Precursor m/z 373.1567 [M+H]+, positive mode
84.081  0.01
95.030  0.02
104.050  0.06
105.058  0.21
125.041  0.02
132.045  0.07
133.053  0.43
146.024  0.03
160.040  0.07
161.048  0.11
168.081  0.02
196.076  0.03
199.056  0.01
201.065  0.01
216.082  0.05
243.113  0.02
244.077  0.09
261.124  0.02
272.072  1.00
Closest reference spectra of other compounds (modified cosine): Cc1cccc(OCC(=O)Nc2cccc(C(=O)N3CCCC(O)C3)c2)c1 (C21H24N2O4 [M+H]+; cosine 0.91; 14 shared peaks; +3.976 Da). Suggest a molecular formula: C20H21FN2O4. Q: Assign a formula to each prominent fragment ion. 272.072 C15H11FNO3+; 244.077 C14H11FNO2+; 216.082 C13H11FNO+. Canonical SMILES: O=C(COc1ccccc1F)Nc1cccc(C(=O)N2CCC(O)CC2)c1. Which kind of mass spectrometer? Bruker timsTOF Pro 2. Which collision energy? 40 eV. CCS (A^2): 194.8.
